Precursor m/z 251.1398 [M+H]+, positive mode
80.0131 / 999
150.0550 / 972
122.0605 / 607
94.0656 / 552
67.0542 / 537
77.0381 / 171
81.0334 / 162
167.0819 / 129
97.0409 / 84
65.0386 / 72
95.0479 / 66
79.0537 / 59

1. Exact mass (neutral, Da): 250.1317
2. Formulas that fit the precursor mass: C10H19FN2O4 (-1.4 ppm), C13H18N2O3 (+3.1 ppm), C11H20F2N2S (+4.0 ppm), C12H23ClO3 (-4.2 ppm), C13H18F4 (-7.8 ppm); 9 CHNOPSFCl formulas within 10 ppm
3. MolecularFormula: C13H18N2O3
4. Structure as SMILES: O=C(NC1CC(CO)C1)c1onc2c1CCCC2
5. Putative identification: N-[(1r,3r)-3-(hydroxymethyl)cyclobutyl]-4,5,6,7-tetrahydro-2,1-benzoxazole-3-carboxamide
6. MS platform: Bruker timsTOF Pro 2
7. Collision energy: 40 eV
8. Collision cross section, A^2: 161.9
